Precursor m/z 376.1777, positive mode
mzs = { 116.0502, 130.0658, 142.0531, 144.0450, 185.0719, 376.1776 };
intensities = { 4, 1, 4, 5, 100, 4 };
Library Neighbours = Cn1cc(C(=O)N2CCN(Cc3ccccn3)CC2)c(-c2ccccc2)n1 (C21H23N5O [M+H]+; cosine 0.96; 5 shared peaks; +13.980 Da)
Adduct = [M+H]+
Formula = C21H21N5O2
Groups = amide, benzene ring, pyridine, piperazine, pyrazole
Smiles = Cn1cc(C(=O)N2CCN(C(=O)c3ccccn3)CC2)c(-c2ccccc2)n1
Name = 1-(1-methyl-3-phenyl-1H-pyrazole-4-carbonyl)-4-(pyridine-2-carbonyl)piperazine
Instrument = Bruker timsTOF Pro 2
Collision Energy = stepped 20/40/60 eV
Ccs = 181.8
